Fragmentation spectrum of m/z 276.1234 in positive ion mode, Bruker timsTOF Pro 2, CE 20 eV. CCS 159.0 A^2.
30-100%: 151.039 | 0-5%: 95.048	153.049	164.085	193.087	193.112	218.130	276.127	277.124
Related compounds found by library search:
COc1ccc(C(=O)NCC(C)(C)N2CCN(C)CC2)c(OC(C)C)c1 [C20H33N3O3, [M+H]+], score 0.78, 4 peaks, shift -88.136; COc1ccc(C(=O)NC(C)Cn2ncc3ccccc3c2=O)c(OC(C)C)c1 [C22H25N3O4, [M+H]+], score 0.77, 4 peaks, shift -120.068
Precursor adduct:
[M+H-H2O]+
Candidate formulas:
C15H19NO5 (+1.2 ppm), C13H24FNOS2 (-5.6 ppm), C10H19F4NO4 (+5.7 ppm), C6H18F3N7OS (+7.2 ppm); 22 CHNOPSFCl formulas within 10 ppm
Formula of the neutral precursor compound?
C15H19NO5
Main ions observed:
151.039 C8H7O3+
What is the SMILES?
COc1ccc(C(=O)N(CC(C)C(=O)O)C2CC2)c(O)c1
What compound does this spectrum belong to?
3-[N-cyclopropyl-1-(2-hydroxy-4-methoxyphenyl)formamido]-2-methylpropanoic acid
